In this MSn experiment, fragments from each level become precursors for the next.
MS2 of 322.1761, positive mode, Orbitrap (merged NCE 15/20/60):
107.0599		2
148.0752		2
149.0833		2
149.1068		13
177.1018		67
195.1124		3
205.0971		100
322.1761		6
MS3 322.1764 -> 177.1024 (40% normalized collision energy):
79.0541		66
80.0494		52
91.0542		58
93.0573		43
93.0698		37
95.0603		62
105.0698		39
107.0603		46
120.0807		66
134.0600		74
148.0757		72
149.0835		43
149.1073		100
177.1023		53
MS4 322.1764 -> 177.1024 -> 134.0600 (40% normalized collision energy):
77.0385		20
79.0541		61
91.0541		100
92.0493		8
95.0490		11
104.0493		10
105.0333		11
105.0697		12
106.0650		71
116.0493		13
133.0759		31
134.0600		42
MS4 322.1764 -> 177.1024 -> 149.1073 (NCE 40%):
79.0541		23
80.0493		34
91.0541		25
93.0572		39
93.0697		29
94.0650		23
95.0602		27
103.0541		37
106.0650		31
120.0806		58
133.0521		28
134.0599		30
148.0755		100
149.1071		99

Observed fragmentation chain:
C16H24N3O4+ -(C6H11NO3)-> C10H13N2O+ -(C2H5N)-> C8H8NO+
C16H24N3O4+ -(C6H11NO3)-> C10H13N2O+ -(CO)-> C9H13N2+
adduct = [M+H]+
formula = C16H23N3O4
smiles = C1CCCCc2nn(CC(=O)NC(C(=O)O)C(C)C)c(=O)cc21
